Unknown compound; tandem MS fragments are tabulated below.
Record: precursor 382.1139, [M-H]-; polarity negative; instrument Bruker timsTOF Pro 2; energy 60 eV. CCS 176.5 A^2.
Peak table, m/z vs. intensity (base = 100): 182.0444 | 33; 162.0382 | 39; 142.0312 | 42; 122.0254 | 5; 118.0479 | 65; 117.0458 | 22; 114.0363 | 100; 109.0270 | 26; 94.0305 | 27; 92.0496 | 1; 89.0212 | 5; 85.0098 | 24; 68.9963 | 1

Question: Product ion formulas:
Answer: 182.0444 C6H7F3NO2-; 142.0312 C6H5FNO2-; 118.0479 C5H6F2N-; 109.0270 C4H4F3-; 89.0212 C4H3F2-
Question: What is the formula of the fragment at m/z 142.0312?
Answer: C6H5FNO2-
Question: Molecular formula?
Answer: C16H16F3N5O3
Question: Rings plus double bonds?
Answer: 10
Question: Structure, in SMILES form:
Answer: O=C(O)C1CN(C(=O)NCc2ncnn2-c2ccccc2)CC1C(F)(F)F
